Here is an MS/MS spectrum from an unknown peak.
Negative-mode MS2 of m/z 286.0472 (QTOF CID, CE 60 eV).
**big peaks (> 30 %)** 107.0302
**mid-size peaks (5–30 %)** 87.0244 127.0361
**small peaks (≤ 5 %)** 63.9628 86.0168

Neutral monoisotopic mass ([M-H]-): 286.0472 + 1.0073 = 287.0545 Da
10 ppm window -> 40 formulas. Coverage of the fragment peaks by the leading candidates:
C12H15FNO2PS -0.1 ppm, 100%
C19H7F2N -0.6 ppm, 99%
C9H5F4N7 +0.8 ppm, 99%
C11H11F2N3O2S +1.6 ppm, 100%
Tie-break: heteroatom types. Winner C11H11F2N3O2S (+1.6 ppm, RDBE 7); runner-up C12H15FNO2PS needs more element kinds.
MS2 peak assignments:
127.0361 C7H5F2-, loss of C4H5N3O2S
107.0302 C7H4F-, loss of C4H6FN3O2S
87.0244 C7H3-, loss of C4H7F2N3O2S
Conclusion: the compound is Cc1cc(F)c(S(=O)(=O)Nc2c[nH]nc2C)cc1F, formula C11H11F2N3O2S.
